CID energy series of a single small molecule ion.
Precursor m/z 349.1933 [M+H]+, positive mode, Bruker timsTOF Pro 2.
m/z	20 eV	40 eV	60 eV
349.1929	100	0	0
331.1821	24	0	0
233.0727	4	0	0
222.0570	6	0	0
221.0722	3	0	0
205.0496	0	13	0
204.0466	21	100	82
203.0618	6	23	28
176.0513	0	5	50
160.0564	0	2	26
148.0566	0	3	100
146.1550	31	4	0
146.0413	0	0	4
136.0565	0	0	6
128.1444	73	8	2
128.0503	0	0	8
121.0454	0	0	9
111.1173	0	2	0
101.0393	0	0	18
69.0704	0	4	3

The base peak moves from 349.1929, C19H26FN2O3+, at the lowest energy to 148.0566, C9H7FN+, at the highest.
Fragment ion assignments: 331.1821 C19H24FN2O2+, 204.0466 C11H7FNO2+, 203.0618 C11H8FN2O+, 176.0513 C10H7FNO+, 160.0564 C10H7FN+, 148.0566 C9H7FN+, 146.1550 C8H20NO+, 128.1444 C8H18N+
Candidate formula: C19H25FN2O3
Proposed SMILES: Cc1cc(F)cc2c(=O)c(C(=O)NCC(CCO)CC(C)C)c[nH]c12
